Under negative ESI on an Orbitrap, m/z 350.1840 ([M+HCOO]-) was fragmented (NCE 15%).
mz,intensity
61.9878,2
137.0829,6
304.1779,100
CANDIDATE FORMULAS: C15H23N5O2 (+2.0 ppm), C15H31NOS2 (+3.6 ppm), C10H24ClN9 (+4.8 ppm); 6 CHNOPSFCl formulas within 5 ppm
FORMULA: C15H23N5O2
NEUTRAL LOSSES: CH2O2 (formic acid from the adduct) to 304.1779
SMILES: CC(=O)NC1(C(=O)N2CCC(c3ncn[nH]3)C2)CCCCC1
